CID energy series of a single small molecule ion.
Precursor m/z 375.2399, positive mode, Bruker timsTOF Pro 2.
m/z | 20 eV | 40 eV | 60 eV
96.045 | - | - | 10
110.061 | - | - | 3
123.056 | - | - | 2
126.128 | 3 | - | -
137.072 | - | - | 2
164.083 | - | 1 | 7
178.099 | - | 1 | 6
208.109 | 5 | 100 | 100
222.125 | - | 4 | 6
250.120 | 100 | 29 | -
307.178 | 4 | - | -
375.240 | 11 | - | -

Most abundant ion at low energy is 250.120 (C12H16N3O3+); at high energy it is 208.109 (C10H14N3O2+).
Which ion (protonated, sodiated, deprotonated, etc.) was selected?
[M+H]+
Interpreted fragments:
250.120 C12H16N3O3+; 208.109 C10H14N3O2+; 96.045 C5H6NO+
Predicted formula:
C20H30N4O3
SMILES:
C(CC(=O)N(C1CC1)C(C)C1CC1)c1c(C)nc(N2CCOCC2)[nH]c1=O
